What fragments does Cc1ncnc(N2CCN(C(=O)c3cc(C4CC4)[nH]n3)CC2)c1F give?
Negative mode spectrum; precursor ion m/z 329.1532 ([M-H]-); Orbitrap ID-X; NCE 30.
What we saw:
abundant, > 30 %: 126.0473 [C5H5FN3-],176.0832 [C9H10N3O-],41.9982 [CNO-],195.0689 [C8H8FN4O-]. less abundant, 5–30 %: 329.1546 [C16H18FN6O-],240.0898,133.0772 [C8H9N2-],66.0347 [C4H4N-].
